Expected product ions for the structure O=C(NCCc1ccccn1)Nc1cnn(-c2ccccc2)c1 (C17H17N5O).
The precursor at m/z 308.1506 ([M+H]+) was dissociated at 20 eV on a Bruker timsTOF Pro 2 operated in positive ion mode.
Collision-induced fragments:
large (> 30 %):
123.092 [C7H11N2+],149.071 [C8H9N2O+]
medium (5–30 %):
106.065 [C7H8N+],160.087 [C9H10N3+],186.067 [C10H8N3O+],308.151 [C17H18N5O+]
Ion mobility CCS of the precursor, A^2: 179.2
